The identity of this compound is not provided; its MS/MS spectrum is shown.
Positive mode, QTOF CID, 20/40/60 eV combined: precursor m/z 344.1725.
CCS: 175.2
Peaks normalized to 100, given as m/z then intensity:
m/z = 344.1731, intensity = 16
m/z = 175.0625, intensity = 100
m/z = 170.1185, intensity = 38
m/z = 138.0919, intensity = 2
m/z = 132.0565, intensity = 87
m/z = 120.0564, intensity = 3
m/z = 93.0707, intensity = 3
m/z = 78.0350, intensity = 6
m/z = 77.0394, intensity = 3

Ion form [M+H]+; neutral M computed as 344.1725 - 1.0073 = 343.1652.
Formula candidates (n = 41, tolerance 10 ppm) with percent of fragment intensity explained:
C14H22FN5O4 -1.0 ppm, 100%
C17H21N5O3 +2.3 ppm, 100%
C15H26N3O4P -2.5 ppm, 100%
C17H29NO2S2 +3.6 ppm, 100%
Parsimony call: C17H21N5O3 (+2.3 ppm, RDBE 10) beats C14H22FN5O4, which covers the fragments equally but needs more heteroatom kinds.
Fragment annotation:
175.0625 C8H7N4O+, loss of C9H15NO2
170.1185 C9H16NO2+, loss of C8H6N4O
132.0565 C7H6N3+, loss of C10H16N2O3
78.0350 C5H4N+, loss of C12H18N4O3
Structural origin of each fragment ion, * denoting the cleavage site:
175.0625 *C(=O)NCc1nnc2ccccn12
170.1185 *N1CCC2(CC1)CC2C(=O)OC
132.0565 *Cc1nnc2ccccn12
Final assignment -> methyl 6-[({[1,2,4]triazolo[4,3-a]pyridin-3-yl}methyl)carbamoyl]-6-azaspiro[2.5]octane-1-carboxylate, C17H21N5O3, COC(=O)C1CC12CCN(C(=O)NCc1nnc3ccccn13)CC2
